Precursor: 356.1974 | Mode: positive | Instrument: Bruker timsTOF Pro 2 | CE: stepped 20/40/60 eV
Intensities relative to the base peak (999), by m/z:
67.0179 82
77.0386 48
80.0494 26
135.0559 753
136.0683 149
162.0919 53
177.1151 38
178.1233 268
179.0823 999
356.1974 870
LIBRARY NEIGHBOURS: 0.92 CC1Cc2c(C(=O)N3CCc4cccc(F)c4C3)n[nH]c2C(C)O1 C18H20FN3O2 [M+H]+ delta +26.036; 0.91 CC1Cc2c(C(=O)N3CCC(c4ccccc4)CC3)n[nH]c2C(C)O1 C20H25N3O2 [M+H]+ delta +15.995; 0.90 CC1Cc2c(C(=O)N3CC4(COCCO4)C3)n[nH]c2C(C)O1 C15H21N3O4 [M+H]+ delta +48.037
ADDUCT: [M+H]+
NEUTRAL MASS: 355.1896
FORMULA: C20H25N3O3
PRECURSOR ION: C20H26N3O3+
FRAGMENTS: 179.0823 C9H11N2O2+; 178.1233 C11H16NO+; 177.1151 C11H15NO+; 162.0919 C10H12NO+; 135.0559 C7H7N2O+; 77.0386 C6H5+; 67.0179 C4H3O+
DIAGNOSTIC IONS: 77.0386 = phenyl
SMILES: COc1ccc2c(c1)CCCCN2C(=O)c1n[nH]c2c1CC(C)OC2C
